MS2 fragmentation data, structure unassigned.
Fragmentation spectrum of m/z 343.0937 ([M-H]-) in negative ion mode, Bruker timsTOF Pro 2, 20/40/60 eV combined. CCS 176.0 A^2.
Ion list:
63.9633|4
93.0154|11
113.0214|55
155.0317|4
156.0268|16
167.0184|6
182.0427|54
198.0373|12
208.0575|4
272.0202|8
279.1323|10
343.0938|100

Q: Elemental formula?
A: C15H18F2N2O3S
Q: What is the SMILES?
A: O=C(NC1CS(=O)(=O)CC1N1CCCC1)c1ccc(F)c(F)c1
